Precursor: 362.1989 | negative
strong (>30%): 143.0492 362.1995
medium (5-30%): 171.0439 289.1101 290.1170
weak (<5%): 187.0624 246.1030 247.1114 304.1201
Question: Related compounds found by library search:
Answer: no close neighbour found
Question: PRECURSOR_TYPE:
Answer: [M-H]-
Question: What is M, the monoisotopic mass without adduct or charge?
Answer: 363.2059
Question: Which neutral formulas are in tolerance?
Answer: C13H27ClFN9 (-0.1 ppm), C21H25N5O (+0.7 ppm), C13H26F5N5O (+1.2 ppm), C14H30N5O4P (+7.3 ppm), C19H35Cl2NO (-9.3 ppm); 32 CHNOPSFCl formulas within 10 ppm
Question: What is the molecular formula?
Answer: C21H25N5O
Question: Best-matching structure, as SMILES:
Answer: CC(C)N(C)Cc1ccccc1CNC(=O)c1ccc(-c2ncn[nH]2)cc1
Question: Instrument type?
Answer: Bruker timsTOF Pro 2
Question: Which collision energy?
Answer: 40 eV
Question: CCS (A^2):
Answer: 201.9
